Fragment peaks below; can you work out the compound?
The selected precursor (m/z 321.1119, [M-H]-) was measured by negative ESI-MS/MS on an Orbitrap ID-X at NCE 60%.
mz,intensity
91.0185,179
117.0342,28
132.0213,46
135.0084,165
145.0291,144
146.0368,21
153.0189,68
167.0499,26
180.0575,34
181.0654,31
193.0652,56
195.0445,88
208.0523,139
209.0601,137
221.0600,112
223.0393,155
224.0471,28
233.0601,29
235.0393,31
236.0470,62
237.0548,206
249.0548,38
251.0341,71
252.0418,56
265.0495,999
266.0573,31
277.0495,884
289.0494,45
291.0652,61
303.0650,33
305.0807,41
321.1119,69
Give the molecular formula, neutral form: C20H18O4. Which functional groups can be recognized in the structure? phenol, benzene ring, prenyl. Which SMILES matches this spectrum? CC(C)=CCc1cc(-c2coc3cc(O)ccc3c2=O)ccc1O. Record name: Neobavaisoflavone. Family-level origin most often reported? Fabaceae.
